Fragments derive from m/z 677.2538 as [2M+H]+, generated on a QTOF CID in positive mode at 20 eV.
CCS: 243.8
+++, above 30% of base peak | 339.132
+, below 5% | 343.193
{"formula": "C17H17F3N2O2", "rdbe": "9"}
